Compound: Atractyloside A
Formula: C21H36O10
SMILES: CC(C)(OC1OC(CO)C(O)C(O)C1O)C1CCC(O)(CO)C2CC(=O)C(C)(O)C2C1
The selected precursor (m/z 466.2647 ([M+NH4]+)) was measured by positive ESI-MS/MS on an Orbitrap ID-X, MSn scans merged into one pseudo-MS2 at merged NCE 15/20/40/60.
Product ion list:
mass=91.0542;height=17(C7H7+) mass=105.0699;height=13(C8H9+) mass=147.0805;height=14(C10H11O+) mass=191.1432;height=28(C13H19O+) mass=215.1433;height=22(C15H19O+) mass=233.1539;height=57(C15H21O2+) mass=251.1644;height=100(C15H23O3+) mass=269.1751;height=37(C15H25O4+)
